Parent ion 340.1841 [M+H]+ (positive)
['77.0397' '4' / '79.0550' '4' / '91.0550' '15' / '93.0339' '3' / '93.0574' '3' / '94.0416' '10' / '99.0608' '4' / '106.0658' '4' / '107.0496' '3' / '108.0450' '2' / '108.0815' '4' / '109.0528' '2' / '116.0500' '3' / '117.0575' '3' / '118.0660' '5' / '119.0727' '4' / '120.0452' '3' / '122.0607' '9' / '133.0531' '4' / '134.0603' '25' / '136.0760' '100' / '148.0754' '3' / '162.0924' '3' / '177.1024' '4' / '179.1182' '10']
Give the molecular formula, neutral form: C17H23F2N3O2. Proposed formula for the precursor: C17H24F2N3O2+. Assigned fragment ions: 179.1182 C10H15N2O+, 136.0760 C8H10NO+, 134.0603 C8H8NO+. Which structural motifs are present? phenol, aniline nitrogen, urea, benzene ring, piperazine. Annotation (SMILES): C1CCC(NC(=O)N2CCN(c3cccc(O)c3)CC2)CC1(F)F. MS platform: Bruker timsTOF Pro 2. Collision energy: 60 eV. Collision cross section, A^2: 181.5.
